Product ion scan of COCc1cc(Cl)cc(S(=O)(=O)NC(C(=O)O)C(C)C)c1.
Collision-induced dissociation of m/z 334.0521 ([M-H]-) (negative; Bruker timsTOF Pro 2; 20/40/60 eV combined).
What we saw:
155.027 12 C8H8ClO-
170.038 7
218.989 100 C8H8ClO3S-
234.000 75 C8H9ClNO3S-
334.051 98 C13H17ClNO5S-
Collision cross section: 180.6
